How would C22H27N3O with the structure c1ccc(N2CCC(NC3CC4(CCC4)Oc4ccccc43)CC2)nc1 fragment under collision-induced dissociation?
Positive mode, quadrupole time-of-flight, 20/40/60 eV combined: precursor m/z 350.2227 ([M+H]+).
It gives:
strong (>30%): 91.054 [C7H7+] 107.052 131.050 [C9H7O+] 173.096 [C12H13O+]
medium (5-30%): 145.065 [C10H9O+] 145.101 [C11H13+] 161.108 [C10H13N2+] 178.134 [C10H16N3+]
CCS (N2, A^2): 181.4
